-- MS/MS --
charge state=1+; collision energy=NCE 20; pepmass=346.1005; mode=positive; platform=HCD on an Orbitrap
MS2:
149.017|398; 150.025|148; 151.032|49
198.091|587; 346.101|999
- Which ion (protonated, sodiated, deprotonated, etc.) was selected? [M+H]+
- Theoretical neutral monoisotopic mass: 345.0936
- Candidate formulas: C12H16F5N3OS (-0.6 ppm), C20H15N3OS (-1.0 ppm), C14H18Cl2FN5 (+2.6 ppm), C13H12FN9S (+3.4 ppm), C9H17F2N5O5S (+4.0 ppm); 42 CHNOPSFCl formulas within 5 ppm
- Which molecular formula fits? C20H15N3OS
- Which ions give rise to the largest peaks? 198.091 C13H12NO+, 150.025 C7H6N2S+, 149.017 C7H5N2S+
- Write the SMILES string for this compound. C(=NNc1nc2ccccc2s1)c1cccc(Oc2ccccc2)c1
